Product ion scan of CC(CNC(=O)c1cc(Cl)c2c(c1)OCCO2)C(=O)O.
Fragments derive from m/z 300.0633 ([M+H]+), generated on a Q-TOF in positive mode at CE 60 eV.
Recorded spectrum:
77.039 48 C6H5+
107.013 23 C6H3O2+
112.979 839 C5H2ClO+
113.015 153 C6H6Cl+
140.974 999 C6H2ClO2+
169.005 178 C8H6ClO2+
170.985 38 C7H4ClO3+
197.000 164 C9H6ClO3+
